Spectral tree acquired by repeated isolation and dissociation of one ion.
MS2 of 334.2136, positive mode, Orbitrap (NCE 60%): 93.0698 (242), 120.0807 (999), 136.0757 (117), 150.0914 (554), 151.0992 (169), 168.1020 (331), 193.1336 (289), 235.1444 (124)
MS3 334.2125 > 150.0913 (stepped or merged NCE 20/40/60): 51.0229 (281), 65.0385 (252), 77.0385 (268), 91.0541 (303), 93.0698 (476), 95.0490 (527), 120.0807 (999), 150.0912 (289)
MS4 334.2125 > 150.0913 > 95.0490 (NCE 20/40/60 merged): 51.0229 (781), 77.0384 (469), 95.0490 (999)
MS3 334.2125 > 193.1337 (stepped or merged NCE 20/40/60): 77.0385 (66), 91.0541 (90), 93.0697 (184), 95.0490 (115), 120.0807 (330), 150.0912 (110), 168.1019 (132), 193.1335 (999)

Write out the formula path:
C18H28N3O3+ -(C9H16N2O2)-> C9H12NO+ -(C3H5N)-> C6H7O+
C18H28N3O3+ -(C7H11NO2)-> C11H17N2O+
Question: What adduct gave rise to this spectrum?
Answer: [M+H]+
Question: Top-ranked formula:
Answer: C18H27N3O3
Question: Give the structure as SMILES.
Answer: C1CCCN1C(=O)C1CN(Cc2ncc(C)c(OC)c2C)CCO1
Question: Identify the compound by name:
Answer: 4-[(4-methoxy-3,5-dimethylpyridin-2-yl)methyl]-2-(pyrrolidine-1-carbonyl)morpholine
